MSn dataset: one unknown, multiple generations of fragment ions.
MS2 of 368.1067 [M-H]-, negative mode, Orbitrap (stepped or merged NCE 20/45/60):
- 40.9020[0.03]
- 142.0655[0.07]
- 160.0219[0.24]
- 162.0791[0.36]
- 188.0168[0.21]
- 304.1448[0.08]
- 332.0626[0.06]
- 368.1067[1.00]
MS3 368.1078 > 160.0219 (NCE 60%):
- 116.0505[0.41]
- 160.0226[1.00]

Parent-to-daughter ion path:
C19H18N3O3S- -(C10H12N2O3)-> C9H6NS-
Deduce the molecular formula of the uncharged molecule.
C19H19N3O3S
Compound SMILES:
c1cc(NS(=O)(=O)c2c(C)ccc3cccnc23)ccc1CC(=O)NC
